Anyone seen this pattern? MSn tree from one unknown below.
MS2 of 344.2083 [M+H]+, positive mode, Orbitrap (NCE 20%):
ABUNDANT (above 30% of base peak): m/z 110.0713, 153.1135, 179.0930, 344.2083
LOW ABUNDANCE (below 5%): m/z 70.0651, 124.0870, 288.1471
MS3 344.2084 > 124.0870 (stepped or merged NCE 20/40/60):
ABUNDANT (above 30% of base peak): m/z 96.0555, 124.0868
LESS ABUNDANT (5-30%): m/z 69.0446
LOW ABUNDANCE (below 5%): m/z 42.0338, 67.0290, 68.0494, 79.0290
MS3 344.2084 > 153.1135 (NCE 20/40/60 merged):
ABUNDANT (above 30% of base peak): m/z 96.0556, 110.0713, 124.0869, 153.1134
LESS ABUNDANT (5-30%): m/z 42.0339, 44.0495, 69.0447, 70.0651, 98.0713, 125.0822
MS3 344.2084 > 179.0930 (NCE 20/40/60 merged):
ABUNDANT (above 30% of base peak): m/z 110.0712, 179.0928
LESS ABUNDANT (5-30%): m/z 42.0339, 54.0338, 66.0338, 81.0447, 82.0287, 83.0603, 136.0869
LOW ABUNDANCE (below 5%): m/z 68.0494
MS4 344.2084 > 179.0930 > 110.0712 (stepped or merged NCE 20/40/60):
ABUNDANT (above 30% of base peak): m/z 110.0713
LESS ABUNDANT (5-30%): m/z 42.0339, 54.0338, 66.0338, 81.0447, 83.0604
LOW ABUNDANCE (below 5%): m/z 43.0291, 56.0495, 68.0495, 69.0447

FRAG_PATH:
C18H26N5O2+ -(C12H16N2O2)-> C6H10N3+
C18H26N5O2+ -(C11H13NO2)-> C7H13N4+
C18H26N5O2+ -(C10H15NO)-> C8H11N4O+ -(C3H3NO)-> C5H8N3+
Elemental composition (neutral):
C18H25N5O2
What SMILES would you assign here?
CCC(C)Oc1ccc(NC(=O)N2CCCn3nc(N)cc3C2)cc1
